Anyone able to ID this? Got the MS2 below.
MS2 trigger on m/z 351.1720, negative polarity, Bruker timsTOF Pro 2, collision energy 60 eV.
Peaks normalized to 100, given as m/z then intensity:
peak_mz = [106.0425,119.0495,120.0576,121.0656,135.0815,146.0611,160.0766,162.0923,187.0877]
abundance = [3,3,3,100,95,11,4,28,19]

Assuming [M-H]-, subtracting the adduct gives 351.1720 + 1.0073 = 352.1793 Da for the neutral.
Within 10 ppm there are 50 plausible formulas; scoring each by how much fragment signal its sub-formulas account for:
C14H24N8OS -0.3 ppm, 99%
C18H25FN2O4 -1.6 ppm, 99%
C21H24N2O3 +1.7 ppm, 99%
C15H25N6O2P +4.6 ppm, 100%
Result: C21H24N2O3 (+1.7 ppm, RDBE 11). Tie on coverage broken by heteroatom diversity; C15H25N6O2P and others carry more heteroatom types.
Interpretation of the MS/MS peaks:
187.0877 C11H11N2O-, loss of C10H12O2
162.0923 C10H12NO-, loss of C11H11NO2
160.0766 C10H10NO-, loss of C11H13NO2
146.0611 C9H8NO-, loss of C12H15NO2
135.0815 C9H11O-, loss of C12H12N2O2
121.0656 C8H9O-, loss of C13H14N2O2
120.0576 C8H8O-, loss of C13H15N2O2
106.0425 C7H6O-, loss of C14H17N2O2
Substructures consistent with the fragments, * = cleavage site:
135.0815 *COc1c(*)ccc(C)c1C
121.0656 *Oc1c(*)ccc(C)c1C
120.0576 *Oc1c(*)ccc(C)c1C
Pretty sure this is Cc1ccc2c(c1C)OCC2NC(=O)c1cc2c([nH]c1=O)CCCCC2 - formula checks out as C21H24N2O3.
